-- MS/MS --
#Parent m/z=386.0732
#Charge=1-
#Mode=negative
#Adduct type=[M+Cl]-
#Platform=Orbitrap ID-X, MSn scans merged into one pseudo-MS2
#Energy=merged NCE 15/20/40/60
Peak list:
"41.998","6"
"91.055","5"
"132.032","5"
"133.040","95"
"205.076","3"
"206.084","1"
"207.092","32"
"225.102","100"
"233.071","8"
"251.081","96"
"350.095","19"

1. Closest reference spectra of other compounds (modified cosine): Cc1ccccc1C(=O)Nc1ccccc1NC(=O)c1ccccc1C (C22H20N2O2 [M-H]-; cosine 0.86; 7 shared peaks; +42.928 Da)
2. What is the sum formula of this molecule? C19H17N3O2S
3. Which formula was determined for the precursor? C19H17ClN3O2S-
4. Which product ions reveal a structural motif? 41.998 = cyanate
5. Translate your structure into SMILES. Cc1ccccc1C(=O)Nc1ccccc1NC(=O)Nc1cccs1
